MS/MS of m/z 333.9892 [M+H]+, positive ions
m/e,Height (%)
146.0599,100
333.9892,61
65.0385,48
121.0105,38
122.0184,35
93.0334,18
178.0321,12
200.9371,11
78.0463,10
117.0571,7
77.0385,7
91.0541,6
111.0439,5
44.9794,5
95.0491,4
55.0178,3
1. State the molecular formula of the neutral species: C15H12BrNOS
2. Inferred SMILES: Brc1ccc(SCCc2nc3ccccc3o2)cc1
3. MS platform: Orbitrap ID-X, MSn scans merged into one pseudo-MS2
4. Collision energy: NCE 20/40/45/60 merged
